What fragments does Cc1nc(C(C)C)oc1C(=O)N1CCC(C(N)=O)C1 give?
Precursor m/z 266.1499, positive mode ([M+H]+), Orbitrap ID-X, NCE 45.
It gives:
m/e       Abundance annotation
=============================
42.0337   13        C2H4N+
55.0540   20        C4H7+
68.0492   8         C4H6N+
70.0649   23        C4H8N+
82.0285   7         C4H4NO+
84.0441   19        C4H6NO+
86.0598   6         C4H8NO+
96.0441   11        C5H6NO+
96.0805   23        C6H10N+
98.0598   32        C5H8NO+
115.0865  7         C5H11N2O+
124.0393  6         C6H6NO2+
124.0756  100       C7H10NO+
142.0498  14
152.0706  45        C8H10NO2+
266.1509  9         C13H20N3O3+
